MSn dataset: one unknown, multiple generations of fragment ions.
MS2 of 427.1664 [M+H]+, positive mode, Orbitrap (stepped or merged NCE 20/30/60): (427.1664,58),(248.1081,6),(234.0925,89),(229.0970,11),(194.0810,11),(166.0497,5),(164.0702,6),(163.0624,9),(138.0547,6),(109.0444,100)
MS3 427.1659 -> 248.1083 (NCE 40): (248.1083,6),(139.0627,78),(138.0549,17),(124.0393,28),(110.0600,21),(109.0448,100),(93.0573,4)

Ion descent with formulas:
C23H24FN2O5+ -(C9H9NO3)-> C14H15FNO2+
- Which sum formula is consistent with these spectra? C23H23FN2O5
- SMILES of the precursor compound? COc1ccc(NC(=O)Cn2cc(OCc3ccccc3F)c(=O)cc2C)c(OC)c1
